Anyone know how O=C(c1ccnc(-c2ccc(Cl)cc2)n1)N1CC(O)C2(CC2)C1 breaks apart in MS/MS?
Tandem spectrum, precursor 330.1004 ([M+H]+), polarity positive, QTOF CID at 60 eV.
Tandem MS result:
tall [over 30%]	138.0115,162.0114,189.0222 [C10H6ClN2+]
medium [5 to 30%]	111.0004 [C6H4Cl+]
short [up to 5%]	77.0397 [C6H5+],102.0346 [C7H4N+],145.0039 [C7HN2O2+],155.0611 [C10H7N2+],191.0370 [C10H8ClN2+]
Collision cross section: 179.8
